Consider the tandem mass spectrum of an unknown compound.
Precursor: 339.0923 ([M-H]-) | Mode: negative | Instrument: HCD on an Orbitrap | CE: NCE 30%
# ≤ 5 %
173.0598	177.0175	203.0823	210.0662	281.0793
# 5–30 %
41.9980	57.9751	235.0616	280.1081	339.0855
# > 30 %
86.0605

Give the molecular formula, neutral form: C17H16N4O2S
Substructures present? amide, aniline nitrogen, benzene ring, pyridine
What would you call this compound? N-butyryl-N'-(3-[1,3]oxazolo[4,5-b]pyridin-2-ylphenyl)thiourea
Compound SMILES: c1ccc(-c2nc3ncccc3o2)cc1NC(=S)NC(=O)CCC
